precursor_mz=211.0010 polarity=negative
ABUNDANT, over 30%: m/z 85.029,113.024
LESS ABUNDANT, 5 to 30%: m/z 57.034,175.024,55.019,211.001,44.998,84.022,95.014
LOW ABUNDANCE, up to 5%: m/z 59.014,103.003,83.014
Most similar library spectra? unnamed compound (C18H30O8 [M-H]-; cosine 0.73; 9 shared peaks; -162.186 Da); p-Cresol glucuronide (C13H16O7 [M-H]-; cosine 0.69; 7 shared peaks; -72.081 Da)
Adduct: [M+Cl]-
Monoisotopic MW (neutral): 176.0321
Formula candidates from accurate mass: C6H8O6 (-2.8 ppm), C5H3F3N4 (+3.5 ppm), C7H9FO2S (+4.9 ppm)
Q: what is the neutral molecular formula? C6H8O6
Can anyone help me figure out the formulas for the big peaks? 175.024 C6H7O6-; 113.024 C5H5O3-; 85.029 C4H5O2-; 57.034 C3H5O-; 55.019 C3H3O-
Predicted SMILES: O=CC(O)C1OC(=O)C(O)C1O
Chemical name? D-Glucurono-3,6-lactone
Typical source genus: Homo
Instrument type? Orbitrap ID-X, MSn scans merged into one pseudo-MS2
Energy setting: stepped or merged NCE 15/20/40/60
